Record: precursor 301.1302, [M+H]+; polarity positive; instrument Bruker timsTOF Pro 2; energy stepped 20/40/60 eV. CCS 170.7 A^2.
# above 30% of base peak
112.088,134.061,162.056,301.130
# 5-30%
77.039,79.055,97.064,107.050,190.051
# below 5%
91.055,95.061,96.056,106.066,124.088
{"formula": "C15H16N4O3", "precursor_ion": "C15H17N4O3+", "fragments": "162.056 C9H8NO2+; 134.061 C8H8NO+; 112.088 C5H10N3+; 107.050 C7H7O+; 77.039 C6H5+", "smiles": "Cc1cc(NC(=O)CN2C(=O)COc3ccccc32)n(C)n1"}
